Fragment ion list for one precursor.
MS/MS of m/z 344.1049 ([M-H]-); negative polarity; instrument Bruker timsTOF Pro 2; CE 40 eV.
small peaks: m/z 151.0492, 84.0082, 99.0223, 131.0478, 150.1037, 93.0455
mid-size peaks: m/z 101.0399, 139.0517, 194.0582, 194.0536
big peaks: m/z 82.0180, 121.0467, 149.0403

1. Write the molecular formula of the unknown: C17H16FN3O4
2. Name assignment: 5-fluoro-3-methyl-N-[(3S,4S)-4-(1H-pyrazol-4-yloxy)oxolan-3-yl]-1-benzofuran-2-carboxamide
3. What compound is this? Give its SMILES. Cc1c(C(=O)NC2COCC2Oc2cn[nH]c2)oc2ccc(F)cc12
